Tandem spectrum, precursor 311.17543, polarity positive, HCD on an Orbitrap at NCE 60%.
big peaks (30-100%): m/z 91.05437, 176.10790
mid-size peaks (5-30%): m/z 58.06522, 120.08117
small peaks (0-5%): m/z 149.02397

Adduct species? [M+H]+
Identify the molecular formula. C19H22N2O2
Report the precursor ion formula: C19H23N2O2+
What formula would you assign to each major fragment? 120.08117 C8H10N+, 91.05437 C7H7+, 58.06522 C3H8N+
Can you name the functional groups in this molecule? amide, benzene ring
Please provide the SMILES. O=C(Cc1ccccc1)NCCCNC(=O)Cc1ccccc1
